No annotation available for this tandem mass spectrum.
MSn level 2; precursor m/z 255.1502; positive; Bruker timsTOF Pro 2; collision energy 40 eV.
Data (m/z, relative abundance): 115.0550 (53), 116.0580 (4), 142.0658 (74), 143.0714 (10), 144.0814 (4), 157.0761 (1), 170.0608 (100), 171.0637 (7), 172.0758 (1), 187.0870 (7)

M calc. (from [M+H]+): 255.1502 - 1.0073 = 254.1429 Da
13 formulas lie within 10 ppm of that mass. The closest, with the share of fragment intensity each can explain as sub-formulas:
C8H20ClFN6 +2.8 ppm, 38%
C16H18N2O +4.0 ppm, 91%
C6H16F2N8O +5.5 ppm, 43%
C8H22N4O3S +6.5 ppm, 4%
On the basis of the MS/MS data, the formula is C16H18N2O (+4.0 ppm; 9 rings and double bonds).
Sub-formulas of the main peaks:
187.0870 C11H11N2O+, loss of C5H8
170.0608 C11H8NO+, loss of C5H11N
144.0814 C10H10N+, loss of C6H9NO
142.0658 C10H8N+, loss of C6H11NO
Fragment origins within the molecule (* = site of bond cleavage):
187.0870 *NC(=O)c1cnc2ccccc2c1C
170.0608 *C(=O)c1cnc2ccccc2c1C
144.0814 *c1cnc2ccccc2c1C
142.0658 *c1cnc2ccccc2c1C
ID: Cc1c(C(=O)NC(C)C2CC2)cnc2ccccc12  FORMULA: C16H18N2O
Similar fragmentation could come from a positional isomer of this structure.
